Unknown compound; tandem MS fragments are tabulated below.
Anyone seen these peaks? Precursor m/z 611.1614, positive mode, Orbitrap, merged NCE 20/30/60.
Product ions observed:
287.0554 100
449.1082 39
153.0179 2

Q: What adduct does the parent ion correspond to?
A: [M+H]+
Q: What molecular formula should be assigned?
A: C27H30O16
Q: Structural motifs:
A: phenol, alcohol, glycoside, benzene ring
Q: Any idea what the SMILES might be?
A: O=c1cc(-c2ccc(OC3OC(CO)C(O)C(O)C3O)c(OC3OC(CO)C(O)C(O)C3O)c2)oc2cc(O)cc(O)c12
Q: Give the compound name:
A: Luteolin 3',4'-di-O-beta-D-glucopyranoside
